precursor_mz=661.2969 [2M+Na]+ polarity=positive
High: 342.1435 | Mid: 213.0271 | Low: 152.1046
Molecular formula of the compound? C16H21N3O4. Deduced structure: C1(CCC)CN(C(=O)Nc2cc(-c3ccoc3C)on2)CCO1. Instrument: Bruker timsTOF Pro 2. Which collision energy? 40 eV. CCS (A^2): 275.8.
